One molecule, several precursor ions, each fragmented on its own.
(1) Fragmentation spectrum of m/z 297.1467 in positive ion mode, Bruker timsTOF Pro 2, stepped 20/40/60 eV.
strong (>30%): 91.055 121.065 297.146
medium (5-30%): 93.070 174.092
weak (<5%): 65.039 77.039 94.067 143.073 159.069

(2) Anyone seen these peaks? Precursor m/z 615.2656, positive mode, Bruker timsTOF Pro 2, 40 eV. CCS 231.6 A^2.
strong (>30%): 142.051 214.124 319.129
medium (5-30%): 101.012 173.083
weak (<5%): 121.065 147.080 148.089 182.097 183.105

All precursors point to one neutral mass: 296.1394 from 297.1467 as [M+H]+, 296.1382 from 615.2656 as [2M+Na]+.
Candidate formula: C15H16N6O. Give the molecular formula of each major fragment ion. from the [M+H]+ precursor, 174.092 C11H12NO+, 121.065 C8H9O+, 93.070 C7H9+, 91.055 C7H7+. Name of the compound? N-cyclopropyl-N-[(2-methoxyphenyl)methyl]-[1,2,3,4]tetrazolo[1,5-b]pyridazin-6-amine. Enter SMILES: COc1ccccc1CN(c1ccc2nnnn2n1)C1CC1.
